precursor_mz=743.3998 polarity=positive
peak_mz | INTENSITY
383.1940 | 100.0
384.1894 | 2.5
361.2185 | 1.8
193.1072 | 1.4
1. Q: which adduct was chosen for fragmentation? [2M+Na]+
2. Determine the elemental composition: C20H28N2O4
3. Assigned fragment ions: 383.1940 C20H28N2NaO4+
4. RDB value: 8
5. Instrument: Bruker timsTOF Pro 2
6. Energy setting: 40 eV
7. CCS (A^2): 272.4
